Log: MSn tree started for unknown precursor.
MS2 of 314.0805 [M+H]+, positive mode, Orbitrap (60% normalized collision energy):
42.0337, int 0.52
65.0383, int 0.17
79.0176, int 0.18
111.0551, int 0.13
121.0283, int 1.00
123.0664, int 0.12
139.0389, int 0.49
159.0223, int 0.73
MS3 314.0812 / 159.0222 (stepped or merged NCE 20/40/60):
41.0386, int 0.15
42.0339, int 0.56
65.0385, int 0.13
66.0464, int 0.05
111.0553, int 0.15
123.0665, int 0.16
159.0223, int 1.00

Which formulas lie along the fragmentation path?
C12H16N3O5S+, minus C7H9NO3 gives C5H7N2O2S+
FORMULA: C12H15N3O5S
SMILES: Cc1n[nH]c(C)c1S(=O)(=O)NCc1cc(C(=O)O)c(C)o1
